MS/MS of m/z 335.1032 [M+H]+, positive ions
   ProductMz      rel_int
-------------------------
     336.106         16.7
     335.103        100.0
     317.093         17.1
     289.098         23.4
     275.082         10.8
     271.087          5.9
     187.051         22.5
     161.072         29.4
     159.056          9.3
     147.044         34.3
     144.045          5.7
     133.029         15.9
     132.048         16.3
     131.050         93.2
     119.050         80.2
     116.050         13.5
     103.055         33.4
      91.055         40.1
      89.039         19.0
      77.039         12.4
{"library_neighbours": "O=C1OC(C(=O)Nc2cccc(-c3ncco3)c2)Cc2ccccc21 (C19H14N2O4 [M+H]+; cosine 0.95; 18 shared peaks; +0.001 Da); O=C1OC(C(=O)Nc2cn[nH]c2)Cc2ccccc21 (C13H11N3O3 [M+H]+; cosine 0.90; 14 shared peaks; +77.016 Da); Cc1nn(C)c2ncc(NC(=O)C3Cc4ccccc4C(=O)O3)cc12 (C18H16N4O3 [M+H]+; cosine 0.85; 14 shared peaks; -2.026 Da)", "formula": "C19H14N2O4", "fragments": "147.044 C9H7O2+; 131.050 C9H7O+; 119.050 C8H7O+; 103.055 C8H7+; 91.055 C7H7+", "rdbe": "14", "groups": "lactone; amide; benzene ring", "smiles": "O=C1OC(C(=O)Nc2cccc(-c3cnco3)c2)Cc2ccccc21", "name": "N-[3-(1,3-oxazol-5-yl)phenyl]-1-oxo-3,4-dihydro-1H-2-benzopyran-3-carboxamide", "instrument": "Bruker timsTOF Pro 2", "collision_energy": "20/40/60 eV combined", "ccs": "191.8"}
